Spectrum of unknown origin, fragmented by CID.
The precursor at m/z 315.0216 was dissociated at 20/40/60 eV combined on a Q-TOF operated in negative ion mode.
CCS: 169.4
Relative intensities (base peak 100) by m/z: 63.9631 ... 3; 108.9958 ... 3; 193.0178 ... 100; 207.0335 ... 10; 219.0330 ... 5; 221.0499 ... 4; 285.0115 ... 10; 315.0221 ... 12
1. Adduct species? [M-H]-
2. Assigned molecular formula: C12H13ClN2O4S
3. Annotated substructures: alcohol; benzene ring; aryl chloride
4. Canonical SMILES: CC(c1nc(-c2ccc(Cl)cc2)no1)S(=O)(=O)CCO
